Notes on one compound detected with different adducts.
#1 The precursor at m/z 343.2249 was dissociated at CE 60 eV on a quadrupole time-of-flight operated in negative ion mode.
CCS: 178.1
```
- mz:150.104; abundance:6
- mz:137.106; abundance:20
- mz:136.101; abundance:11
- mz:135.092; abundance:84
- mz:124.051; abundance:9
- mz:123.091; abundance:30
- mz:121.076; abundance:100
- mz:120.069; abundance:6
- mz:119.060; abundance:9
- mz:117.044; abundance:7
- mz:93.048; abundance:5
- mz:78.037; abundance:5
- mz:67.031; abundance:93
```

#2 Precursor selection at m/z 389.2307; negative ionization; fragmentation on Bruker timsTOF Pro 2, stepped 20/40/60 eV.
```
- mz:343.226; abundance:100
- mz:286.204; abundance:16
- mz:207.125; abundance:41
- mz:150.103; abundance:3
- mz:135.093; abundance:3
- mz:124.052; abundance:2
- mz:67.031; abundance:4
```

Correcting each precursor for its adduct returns 344.2322 from 343.2249 as [M-H]-, 344.2325 from 389.2307 as [M+HCOO]-.
{"formula": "C18H28N6O", "fragments": "from the [M+HCOO]- precursor, 343.226 C18H27N6O-, 286.204 C16H24N5-, 207.125 C10H15N4O-, 135.093 C8H11N2-, 67.031 C3H3N2-", "smiles": "CNC(=O)c1ccn(C2CCCN(Cc3c[nH]nc3C(C)(C)C)C2)n1"}
